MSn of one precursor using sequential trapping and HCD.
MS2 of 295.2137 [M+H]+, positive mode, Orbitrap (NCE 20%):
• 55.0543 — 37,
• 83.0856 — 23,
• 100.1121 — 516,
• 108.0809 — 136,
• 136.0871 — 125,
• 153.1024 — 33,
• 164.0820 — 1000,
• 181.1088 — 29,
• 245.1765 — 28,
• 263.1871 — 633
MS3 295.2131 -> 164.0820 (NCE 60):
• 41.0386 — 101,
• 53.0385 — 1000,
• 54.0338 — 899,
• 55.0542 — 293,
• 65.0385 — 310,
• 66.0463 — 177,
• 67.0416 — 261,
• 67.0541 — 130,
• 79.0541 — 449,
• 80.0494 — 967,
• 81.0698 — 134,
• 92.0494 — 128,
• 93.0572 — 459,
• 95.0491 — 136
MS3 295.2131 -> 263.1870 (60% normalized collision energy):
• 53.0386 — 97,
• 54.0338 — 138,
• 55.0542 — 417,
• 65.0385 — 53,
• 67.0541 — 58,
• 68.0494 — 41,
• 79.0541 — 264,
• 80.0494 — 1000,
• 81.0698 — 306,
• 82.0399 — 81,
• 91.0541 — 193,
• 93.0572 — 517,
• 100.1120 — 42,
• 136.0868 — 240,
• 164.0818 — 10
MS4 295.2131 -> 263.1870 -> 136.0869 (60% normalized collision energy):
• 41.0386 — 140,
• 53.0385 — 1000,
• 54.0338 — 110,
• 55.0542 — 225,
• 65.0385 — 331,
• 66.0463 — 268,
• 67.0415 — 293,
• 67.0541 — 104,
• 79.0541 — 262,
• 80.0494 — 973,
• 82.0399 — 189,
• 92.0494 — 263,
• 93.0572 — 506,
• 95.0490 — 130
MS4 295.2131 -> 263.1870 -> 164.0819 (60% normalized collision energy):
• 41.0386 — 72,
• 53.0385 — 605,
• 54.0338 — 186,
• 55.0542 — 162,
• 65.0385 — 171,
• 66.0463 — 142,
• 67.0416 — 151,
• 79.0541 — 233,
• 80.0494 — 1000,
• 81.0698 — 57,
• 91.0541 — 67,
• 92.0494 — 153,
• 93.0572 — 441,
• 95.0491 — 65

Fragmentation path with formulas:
C15H27N4O2+ -(C7H17NO)-> C8H10N3O+
C15H27N4O2+ -(CH4O)-> C14H23N4O+ -(C7H13NO)-> C7H10N3+
C15H27N4O2+ -(CH4O)-> C14H23N4O+ -(C6H13N)-> C8H10N3O+
- Suggest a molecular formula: C15H26N4O2
- What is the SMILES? CCC(CC)(CNC(=O)C1(Cc2cn[nH]n2)CCC1)OC
- Molecule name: N-(2-ethyl-2-methoxybutyl)-1-[(1H-1,2,3-triazol-5-yl)methyl]cyclobutane-1-carboxamide
